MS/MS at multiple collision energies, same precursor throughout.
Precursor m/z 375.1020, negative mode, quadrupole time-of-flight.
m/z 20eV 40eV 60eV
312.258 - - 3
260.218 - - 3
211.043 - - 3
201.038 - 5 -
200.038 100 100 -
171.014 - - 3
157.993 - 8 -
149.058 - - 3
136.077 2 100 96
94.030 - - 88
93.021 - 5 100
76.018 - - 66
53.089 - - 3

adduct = [M-H]-
fragments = 200.038 C8H10NO3S-; 136.077 C8H10NO-; 94.030 C5H4NO-; 76.018 C5H2N-
formula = C18H20N2O5S
smiles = CC(C)Oc1ccc(S(=O)(=O)N2CCC(C(=O)O)c3ccccc32)cn1
